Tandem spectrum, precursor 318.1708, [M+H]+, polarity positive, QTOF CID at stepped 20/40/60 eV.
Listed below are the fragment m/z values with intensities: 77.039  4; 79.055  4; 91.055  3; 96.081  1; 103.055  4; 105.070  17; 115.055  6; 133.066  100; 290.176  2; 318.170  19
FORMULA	C18H23NO4
SMILES	O=C(O)CCC1CCCN(C(=O)C2OCCc3ccccc32)C1
